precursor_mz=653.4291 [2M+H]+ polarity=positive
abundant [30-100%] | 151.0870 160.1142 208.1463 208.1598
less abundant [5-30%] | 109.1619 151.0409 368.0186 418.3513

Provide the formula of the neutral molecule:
C19H26N4O
Annotate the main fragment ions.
208.1463 C11H18N3O+, 151.0870 C8H11N2O+
Degrees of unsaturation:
9
Contained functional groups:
amide; aniline nitrogen; benzene ring; pyrazole
Structure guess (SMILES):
Cc1c(C(=O)N2Cc3ccccc3N(C)CC2C)cnn1C(C)C
Structure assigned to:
(3S)-1,3-dimethyl-4-[5-methyl-1-(propan-2-yl)-1H-pyrazole-4-carbonyl]-2,3,4,5-tetrahydro-1H-1,4-benzodiazepine
MS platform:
Bruker timsTOF Pro 2
Energy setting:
60 eV
CCS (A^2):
260.0
